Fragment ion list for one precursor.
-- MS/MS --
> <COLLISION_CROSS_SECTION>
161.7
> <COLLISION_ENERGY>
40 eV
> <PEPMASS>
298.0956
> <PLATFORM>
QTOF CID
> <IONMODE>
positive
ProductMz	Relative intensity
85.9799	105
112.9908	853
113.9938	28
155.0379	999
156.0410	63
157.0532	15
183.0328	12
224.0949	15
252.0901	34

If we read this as [M+H]+, the neutral should be 298.0956 - 1.0073 = 297.0883 Da.
35 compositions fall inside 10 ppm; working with C13H16ClN3O3 (+1.0 ppm; RDBE 7).
Fragment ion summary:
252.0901 C12H15ClN3O+, loss of formic acid (or H2O + CO) (CH2O2)
155.0379 C7H8ClN2+, loss of C6H9NO3
112.9908 C4H2ClN2+, loss of C9H15NO3
Fragment-to-structure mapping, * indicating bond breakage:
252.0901 *C1CCCN1C(=O)c1nc(C(C)C)ncc1Cl
155.0379 *c1nc(C(C)C)ncc1Cl
112.9908 *c1ncc(Cl)c(*)n1
Pretty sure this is CC(C)c1ncc(Cl)c(C(=O)N2CCCC2C(=O)O)n1 - formula checks out as C13H16ClN3O3.
Note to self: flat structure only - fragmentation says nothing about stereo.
